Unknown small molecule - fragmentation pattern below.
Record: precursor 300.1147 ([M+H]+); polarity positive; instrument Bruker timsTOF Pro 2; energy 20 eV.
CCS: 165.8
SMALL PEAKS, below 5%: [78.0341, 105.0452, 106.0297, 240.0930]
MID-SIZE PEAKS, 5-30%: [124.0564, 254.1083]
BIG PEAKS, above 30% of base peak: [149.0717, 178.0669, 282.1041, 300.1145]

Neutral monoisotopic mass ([M+H]+): 300.1147 - 1.0073 = 299.1074 Da
Of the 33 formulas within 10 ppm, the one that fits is C16H14FN3O2 (+1.4 ppm, RDBE 11).
Explained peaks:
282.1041 C16H13FN3O+, loss of water (H2O)
254.1083 C15H13FN3+, loss of CH2O2
178.0669 C10H9FNO+, loss of C6H6N2O
124.0564 C7H7FN+, loss of C9H8N2O2
Conclusion: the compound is O=C(NC1CCN(c2ccccc2F)C1=O)c1ccccn1, formula C16H14FN3O2.
